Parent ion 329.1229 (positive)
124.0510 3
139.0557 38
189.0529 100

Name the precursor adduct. [M+H]+. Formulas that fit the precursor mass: C14H15F3N4O2 (+2.8 ppm), C16H16N4O4 (-4.7 ppm), C19H15F3N2 (-9.5 ppm); 59 CHNOPSFCl formulas within 10 ppm. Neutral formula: C14H15F3N4O2. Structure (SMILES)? COc1ccc(C(NC(=O)Nc2ccn(C)n2)C(F)(F)F)cc1. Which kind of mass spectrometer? Bruker timsTOF Pro 2. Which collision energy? 40 eV. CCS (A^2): 174.4.
